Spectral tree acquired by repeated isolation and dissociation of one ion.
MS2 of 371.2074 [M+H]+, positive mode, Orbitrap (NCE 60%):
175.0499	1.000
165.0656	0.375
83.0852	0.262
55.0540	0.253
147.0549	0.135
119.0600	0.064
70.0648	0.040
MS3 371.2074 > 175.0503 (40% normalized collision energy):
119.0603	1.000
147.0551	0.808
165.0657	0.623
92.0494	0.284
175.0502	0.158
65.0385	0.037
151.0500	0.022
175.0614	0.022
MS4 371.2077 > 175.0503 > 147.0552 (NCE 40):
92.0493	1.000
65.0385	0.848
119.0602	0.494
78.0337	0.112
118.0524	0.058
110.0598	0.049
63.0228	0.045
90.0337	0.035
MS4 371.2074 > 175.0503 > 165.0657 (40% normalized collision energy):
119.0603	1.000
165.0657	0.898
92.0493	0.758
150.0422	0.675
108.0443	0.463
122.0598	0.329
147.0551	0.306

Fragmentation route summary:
C20H27N4O3+ -(C11H20N2O)-> C9H7N2O2+ -(CO)-> C8H7N2O+
Q: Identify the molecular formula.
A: C20H26N4O3
Q: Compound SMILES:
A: Cn1c(=O)[nH]c2ccc(C(=O)NC3CCN(C(=O)C4CCCCC4)C3)cc21
